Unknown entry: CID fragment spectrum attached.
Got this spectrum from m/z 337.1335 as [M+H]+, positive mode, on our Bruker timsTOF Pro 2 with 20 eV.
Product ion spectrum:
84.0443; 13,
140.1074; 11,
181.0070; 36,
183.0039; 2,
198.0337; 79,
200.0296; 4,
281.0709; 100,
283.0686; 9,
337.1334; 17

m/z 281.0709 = C11H13N4O3S+
Empirical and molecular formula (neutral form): C15H20N4O3S
Double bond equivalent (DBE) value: 8
Report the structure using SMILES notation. CC(C)(C)N1CC(NC(=O)c2cnc3n(c2=O)CCS3)CC1=O
